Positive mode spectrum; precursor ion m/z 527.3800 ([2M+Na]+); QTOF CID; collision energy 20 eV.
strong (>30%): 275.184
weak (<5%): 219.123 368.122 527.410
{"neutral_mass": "252.1950", "formula": "C13H24N4O", "smiles": "OC(C)C1CCN(Cc2ncnn2C(C)(C)C)C1", "name": "1-{1-[(1-tert-butyl-1H-1,2,4-triazol-5-yl)methyl]pyrrolidin-3-yl}ethan-1-ol"}
